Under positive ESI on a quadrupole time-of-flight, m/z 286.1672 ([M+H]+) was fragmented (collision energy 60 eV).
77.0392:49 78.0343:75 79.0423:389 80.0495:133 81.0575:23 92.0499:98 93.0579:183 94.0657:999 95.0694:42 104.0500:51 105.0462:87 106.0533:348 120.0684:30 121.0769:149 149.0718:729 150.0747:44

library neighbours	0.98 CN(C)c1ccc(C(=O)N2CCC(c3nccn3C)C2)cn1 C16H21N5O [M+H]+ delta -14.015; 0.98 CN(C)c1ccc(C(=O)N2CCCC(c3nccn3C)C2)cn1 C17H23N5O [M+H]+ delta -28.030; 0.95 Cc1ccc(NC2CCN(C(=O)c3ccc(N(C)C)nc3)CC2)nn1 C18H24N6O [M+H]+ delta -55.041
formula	C15H19N5O
smiles	CN(C)c1ccnc(NC(=O)c2ccc(N(C)C)nc2)c1
